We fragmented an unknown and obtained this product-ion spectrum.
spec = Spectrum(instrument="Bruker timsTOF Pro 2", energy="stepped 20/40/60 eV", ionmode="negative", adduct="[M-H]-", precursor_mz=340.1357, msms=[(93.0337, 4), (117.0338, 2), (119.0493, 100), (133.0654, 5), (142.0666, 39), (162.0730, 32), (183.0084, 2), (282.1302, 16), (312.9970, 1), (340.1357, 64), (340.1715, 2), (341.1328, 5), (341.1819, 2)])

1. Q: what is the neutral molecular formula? C17H21F2NO4
2. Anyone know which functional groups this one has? carboxylic acid, amide, benzene ring
3. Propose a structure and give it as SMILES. CC(NC(=O)C1CCC(F)(F)CC1)c1ccc(OCC(=O)O)cc1
